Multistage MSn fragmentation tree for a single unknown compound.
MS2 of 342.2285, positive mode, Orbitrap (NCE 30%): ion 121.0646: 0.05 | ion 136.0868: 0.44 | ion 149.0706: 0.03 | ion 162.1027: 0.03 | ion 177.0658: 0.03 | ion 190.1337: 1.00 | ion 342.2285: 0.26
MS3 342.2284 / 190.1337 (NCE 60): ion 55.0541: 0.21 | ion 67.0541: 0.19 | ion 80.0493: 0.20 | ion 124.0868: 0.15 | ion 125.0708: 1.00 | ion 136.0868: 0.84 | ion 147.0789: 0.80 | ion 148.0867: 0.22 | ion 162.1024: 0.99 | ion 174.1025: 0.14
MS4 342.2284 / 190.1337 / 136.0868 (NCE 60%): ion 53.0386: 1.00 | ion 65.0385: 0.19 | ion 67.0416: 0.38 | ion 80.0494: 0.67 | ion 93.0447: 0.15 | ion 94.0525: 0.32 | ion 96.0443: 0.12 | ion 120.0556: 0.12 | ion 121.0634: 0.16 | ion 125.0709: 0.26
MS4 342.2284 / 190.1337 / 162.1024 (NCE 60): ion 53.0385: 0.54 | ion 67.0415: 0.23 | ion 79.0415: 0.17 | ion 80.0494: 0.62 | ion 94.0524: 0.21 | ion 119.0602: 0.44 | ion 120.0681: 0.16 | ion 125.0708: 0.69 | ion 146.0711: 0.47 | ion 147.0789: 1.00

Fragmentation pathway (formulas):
C19H28N5O+, minus C8H12N2O gives C11H16N3+, minus C4H6 gives C7H10N3+
C19H28N5O+, minus C8H12N2O gives C11H16N3+, minus C2H4 gives C9H12N3+
Name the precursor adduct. [M+H]+. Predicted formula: C19H27N5O. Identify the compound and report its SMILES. CCc1cnc(N2CCC(COc3ccc(C(C)(C)C)nn3)C2)nc1.
